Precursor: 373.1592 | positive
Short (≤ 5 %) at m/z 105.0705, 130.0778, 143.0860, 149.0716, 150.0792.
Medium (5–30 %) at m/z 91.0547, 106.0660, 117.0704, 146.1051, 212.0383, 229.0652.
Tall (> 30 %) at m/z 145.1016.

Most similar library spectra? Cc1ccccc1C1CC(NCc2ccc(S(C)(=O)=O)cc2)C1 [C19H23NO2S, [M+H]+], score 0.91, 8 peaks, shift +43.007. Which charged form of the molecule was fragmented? [M+H]+. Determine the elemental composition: C20H24N2O3S. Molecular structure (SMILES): Cc1ccc(C(=O)NC2CC(C)(C)c3ccccc32)cc1NS(C)(=O)=O. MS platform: Bruker timsTOF Pro 2. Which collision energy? 40 eV. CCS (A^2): 194.4.
